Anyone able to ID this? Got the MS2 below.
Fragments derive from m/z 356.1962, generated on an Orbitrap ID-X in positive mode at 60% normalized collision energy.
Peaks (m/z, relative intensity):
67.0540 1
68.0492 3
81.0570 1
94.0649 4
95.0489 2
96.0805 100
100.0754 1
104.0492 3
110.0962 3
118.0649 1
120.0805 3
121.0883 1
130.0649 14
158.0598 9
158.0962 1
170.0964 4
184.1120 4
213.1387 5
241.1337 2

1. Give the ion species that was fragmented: [M+H]+
2. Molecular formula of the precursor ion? C20H26N3O3+
3. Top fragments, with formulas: 158.0598 C10H8NO+, 130.0649 C9H8N+, 96.0805 C6H10N+
4. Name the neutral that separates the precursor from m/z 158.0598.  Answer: C10H18N2O2
5. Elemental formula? C20H25N3O3
6. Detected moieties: amide, tertiary amine, benzene ring, piperidine, morpholine
7. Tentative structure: O=C(C1CCCCN1Cc1cc(-c2ccccc2)no1)N1CCOCC1
